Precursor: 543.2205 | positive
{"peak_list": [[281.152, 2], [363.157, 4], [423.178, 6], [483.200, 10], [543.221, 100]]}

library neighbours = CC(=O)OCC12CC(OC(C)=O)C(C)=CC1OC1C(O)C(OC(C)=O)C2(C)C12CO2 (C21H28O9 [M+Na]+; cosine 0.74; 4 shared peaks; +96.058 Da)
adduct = [M+Na]+
candidate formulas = C27H36O10 (+0.8 ppm), C17H33F4N8O4P (+2.7 ppm), C19H40ClF2N6O2PS (-2.9 ppm), C25H39ClF2N2O3S (-4.8 ppm), C23H44Cl2FO5P (+4.9 ppm); 159 CHNOPSFCl formulas within 5 ppm
formula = C27H36O10
class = Lipids and lipid-like molecules > Steroids and steroid derivatives > Hydroxysteroids
smiles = COC(=O)C1(C)C(OC(C)=O)CC(OC(C)=O)C2(C)c3c(O)cc(C(C)C)cc3C(O)C(OC(C)=O)C12
instrument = Orbitrap ID-X
collision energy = NCE 20
